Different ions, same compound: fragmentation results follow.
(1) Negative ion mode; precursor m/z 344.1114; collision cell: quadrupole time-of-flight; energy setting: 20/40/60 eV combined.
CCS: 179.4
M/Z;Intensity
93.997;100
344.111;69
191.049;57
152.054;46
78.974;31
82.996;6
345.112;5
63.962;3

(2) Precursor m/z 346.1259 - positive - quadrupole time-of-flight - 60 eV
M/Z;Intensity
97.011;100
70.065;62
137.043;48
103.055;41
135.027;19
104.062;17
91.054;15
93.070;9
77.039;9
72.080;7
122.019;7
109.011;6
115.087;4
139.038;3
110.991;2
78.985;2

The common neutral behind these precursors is 345.1187 from 344.1114 as [M-H]-; 345.1186 from 346.1259 as [M+H]+.
Determine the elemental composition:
C14H23N3O3S2
Note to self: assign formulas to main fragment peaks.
from the [M-H]- precursor, 191.049 C6H11N2O3S-, 152.054 C8H10NS-, 93.997 CH4NO2S-, 82.996 C4H3S-, 78.974 HNO2S-
Suggested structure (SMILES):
CC(C)(CNC(=O)N1CCCC1c1cccs1)NS(C)(=O)=O
